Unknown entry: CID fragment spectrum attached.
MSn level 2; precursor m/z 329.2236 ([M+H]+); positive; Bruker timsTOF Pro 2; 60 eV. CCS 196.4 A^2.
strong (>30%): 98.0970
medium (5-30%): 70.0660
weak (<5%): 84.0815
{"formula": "C20H28N2O2", "name": "2-(cyclopent-2-en-1-yl)-N-({4-[(1-methylpiperidin-4-yl)oxy]phenyl}methyl)acetamide", "smiles": "CN1CCC(Oc2ccc(CNC(=O)CC3C=CCC3)cc2)CC1"}
